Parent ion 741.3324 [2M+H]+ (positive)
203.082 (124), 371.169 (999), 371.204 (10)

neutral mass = 370.1617
formula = C17H21F3N4O2
fragments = 371.169 C17H22F3N4O2+
rdbe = 8
instrument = Bruker timsTOF Pro 2
collision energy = 20 eV
ccs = 267.4
